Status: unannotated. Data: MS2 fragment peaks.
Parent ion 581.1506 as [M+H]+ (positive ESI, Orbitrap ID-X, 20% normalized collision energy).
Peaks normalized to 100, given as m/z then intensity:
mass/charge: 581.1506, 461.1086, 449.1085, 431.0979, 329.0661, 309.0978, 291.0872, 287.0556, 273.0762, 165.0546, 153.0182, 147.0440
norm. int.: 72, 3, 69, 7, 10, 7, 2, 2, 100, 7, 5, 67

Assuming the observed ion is [M+H]+, M is 581.1506 - 1.0073 = 580.1433 Da.
Exam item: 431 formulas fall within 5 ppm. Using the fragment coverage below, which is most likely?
C22H25ClN8O9 0.0 ppm, 100%
C28H22F6N2O5 +0.1 ppm, 100%
C26H28O15 +0.9 ppm, 100%
Rather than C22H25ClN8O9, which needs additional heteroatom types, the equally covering C26H28O15 is selected (+0.9 ppm, RDBE 13).
Fragment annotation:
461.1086 C22H21O11+, loss of C4H8O4
449.1085 C21H21O11+, loss of an anhydropentose (C5H8O4)
431.0979 C21H19O10+, loss of C5H10O5
329.0661 C17H13O7+, loss of C9H16O8
309.0978 C15H17O7+, loss of C11H12O8
273.0762 C15H13O5+, loss of C11H16O10
153.0182 C7H5O4+, loss of C19H24O11; flavonoid A-ring RDA ion (1,3A+)
147.0440 C9H7O2+, loss of C17H22O13
Observed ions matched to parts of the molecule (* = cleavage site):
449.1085 *OC1C(c2c(O)cc(O)c3c(=O)cc(-c4ccc(O)c(O)c4)oc23)OC(CO)C(O)C1O
431.0979 *C1C(c2c(O)cc(O)c3c(=O)cc(-c4ccc(O)c(O)c4)oc23)OC(CO)C(O)C1O
These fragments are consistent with 2''-O-beta-D-Xylopyranosylorientin, C26H28O15 (O=c1cc(-c2ccc(O)c(O)c2)oc2c(C3OC(CO)C(O)C(O)C3OC3OCC(O)C(O)C3O)c(O)cc(O)c12).
Can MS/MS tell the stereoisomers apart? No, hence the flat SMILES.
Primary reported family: Ranunculaceae
